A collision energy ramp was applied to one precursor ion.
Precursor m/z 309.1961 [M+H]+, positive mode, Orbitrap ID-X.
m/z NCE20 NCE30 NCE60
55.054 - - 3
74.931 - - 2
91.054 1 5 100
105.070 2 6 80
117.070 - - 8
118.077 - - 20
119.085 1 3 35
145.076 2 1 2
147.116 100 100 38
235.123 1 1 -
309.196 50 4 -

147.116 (C11H15+) dominates at low energy and 91.054 (C7H7+) at high energy.
Label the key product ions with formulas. 147.116 C11H15+, 119.085 C9H11+, 118.077 C9H10+, 105.070 C8H9+, 91.054 C7H7+
Which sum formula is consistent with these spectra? C20H24N2O
Any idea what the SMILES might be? C(C)(CC)c1ccc(Cn2c(C(C)O)nc3ccccc32)cc1
